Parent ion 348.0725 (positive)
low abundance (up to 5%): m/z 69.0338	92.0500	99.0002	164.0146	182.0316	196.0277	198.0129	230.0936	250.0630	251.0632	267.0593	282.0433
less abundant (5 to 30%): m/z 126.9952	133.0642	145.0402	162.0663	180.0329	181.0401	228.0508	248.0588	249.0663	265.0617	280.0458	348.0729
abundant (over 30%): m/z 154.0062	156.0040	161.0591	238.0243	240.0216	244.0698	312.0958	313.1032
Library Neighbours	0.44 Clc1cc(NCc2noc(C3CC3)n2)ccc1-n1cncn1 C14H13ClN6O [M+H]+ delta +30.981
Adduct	[M+H]+
Candidate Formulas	C14H13ClF3N3O2 (+1.1 ppm), C8H14F5NO8 (+3.6 ppm), C15H8F3N5O2 (+6.4 ppm), C11H22ClNO5S2 (+7.0 ppm); 97 CHNOPSFCl formulas within 10 ppm
Formula	C14H13ClF3N3O2
Smiles	c1(OCC(F)(F)F)cc(Cl)ccc1NCc1noc(C2CC2)n1
Instrument	Bruker timsTOF Pro 2
Collision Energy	stepped 20/40/60 eV
Ccs	176.8
